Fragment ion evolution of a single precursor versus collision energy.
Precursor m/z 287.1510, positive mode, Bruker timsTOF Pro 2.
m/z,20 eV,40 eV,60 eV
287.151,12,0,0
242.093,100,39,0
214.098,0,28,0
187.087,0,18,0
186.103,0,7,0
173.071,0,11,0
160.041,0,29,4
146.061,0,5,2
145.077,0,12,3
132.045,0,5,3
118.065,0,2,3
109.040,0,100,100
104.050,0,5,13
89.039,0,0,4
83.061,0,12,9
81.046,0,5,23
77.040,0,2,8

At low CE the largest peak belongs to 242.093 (C13H12N3O2+); by high CE, 109.040 (C5H5N2O+) is largest.
By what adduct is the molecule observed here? [M+H]+. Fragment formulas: 242.093 C13H12N3O2+; 214.098 C12H12N3O+; 187.087 C11H11N2O+; 173.071 C10H9N2O+; 160.041 C9H6NO2+; 145.077 C9H9N2+; 109.040 C5H5N2O+; 104.050 C7H6N+. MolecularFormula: C15H18N4O2. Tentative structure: CCNC(=O)c1ccc(C)c(NC(=O)c2cncn2C)c1.
